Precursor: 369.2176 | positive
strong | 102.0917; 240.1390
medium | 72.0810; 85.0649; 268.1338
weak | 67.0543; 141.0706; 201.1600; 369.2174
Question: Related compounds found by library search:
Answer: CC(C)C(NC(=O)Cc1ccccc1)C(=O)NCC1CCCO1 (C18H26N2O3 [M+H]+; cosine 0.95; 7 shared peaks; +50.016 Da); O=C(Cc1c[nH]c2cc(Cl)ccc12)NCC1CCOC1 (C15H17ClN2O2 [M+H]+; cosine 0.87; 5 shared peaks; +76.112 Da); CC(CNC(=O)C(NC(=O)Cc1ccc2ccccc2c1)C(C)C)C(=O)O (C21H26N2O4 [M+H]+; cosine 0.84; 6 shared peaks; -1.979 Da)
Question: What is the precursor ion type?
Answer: [M+H]+
Question: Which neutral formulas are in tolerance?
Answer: C22H28N2O3 (+0.9 ppm), C16H34Cl2N4O (-1.7 ppm), C12H29FN8O2S (-4.1 ppm); 46 CHNOPSFCl formulas within 10 ppm
Question: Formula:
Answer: C22H28N2O3
Question: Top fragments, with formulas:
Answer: 268.1338 C17H18NO2+; 240.1390 C16H18NO+; 102.0917 C5H12NO+; 85.0649 C5H9O+; 72.0810 C4H10N+
Question: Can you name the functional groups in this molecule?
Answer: amide; benzene ring
Question: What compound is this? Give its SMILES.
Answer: CC(C)C(NC(=O)Cc1cccc2ccccc12)C(=O)NCC1CCCO1
Question: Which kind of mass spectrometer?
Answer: Bruker timsTOF Pro 2
Question: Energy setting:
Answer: 20 eV
Question: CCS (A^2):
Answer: 189.8
